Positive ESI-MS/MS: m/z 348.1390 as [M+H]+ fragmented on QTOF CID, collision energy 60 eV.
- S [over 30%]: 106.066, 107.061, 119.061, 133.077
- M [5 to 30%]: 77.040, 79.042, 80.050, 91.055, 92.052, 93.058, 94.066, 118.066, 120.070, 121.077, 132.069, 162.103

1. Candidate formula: C17H21N3O3S
2. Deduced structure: C1NCCN(S(=O)(=O)c2cc(C)ccc2OC)C1c1cccnc1
